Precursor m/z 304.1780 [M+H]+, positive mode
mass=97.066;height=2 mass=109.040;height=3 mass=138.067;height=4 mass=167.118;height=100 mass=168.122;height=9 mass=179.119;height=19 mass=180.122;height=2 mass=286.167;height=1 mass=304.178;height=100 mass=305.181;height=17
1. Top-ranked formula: C15H21N5O2
2. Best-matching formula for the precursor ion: C15H22N5O2+
3. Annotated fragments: 179.119 C10H15N2O+, 167.118 C9H15N2O+, 138.067 C6H8N3O+
4. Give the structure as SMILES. Cc1nc(C(=O)NCC2CCCOC2c2nccn2C)c[nH]1
5. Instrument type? Bruker timsTOF Pro 2
6. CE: 20 eV
